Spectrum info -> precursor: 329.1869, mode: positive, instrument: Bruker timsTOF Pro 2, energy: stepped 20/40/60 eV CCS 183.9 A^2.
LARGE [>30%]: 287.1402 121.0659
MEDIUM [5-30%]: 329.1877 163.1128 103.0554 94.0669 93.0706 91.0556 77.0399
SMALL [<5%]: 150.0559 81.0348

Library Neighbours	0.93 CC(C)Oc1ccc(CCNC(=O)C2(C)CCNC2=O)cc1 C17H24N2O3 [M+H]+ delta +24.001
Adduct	[M+H]+
Candidate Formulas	C9H25FN8O2S (-2.7 ppm), C19H24N2O3 (+2.8 ppm), C16H28ClF3O (+4.7 ppm), C17H21FN6 (-4.7 ppm); 37 CHNOPSFCl formulas within 10 ppm
Formula	C19H24N2O3
Precursor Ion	C19H25N2O3+
Groups	amide; benzene ring
Smiles	Cc1cc(C2(C(=O)NCCc3ccc(OC(C)C)cc3)CC2)on1
Name	1-(3-methyl-1,2-oxazol-5-yl)-N-{2-[4-(propan-2-yloxy)phenyl]ethyl}cyclopropane-1-carboxamide
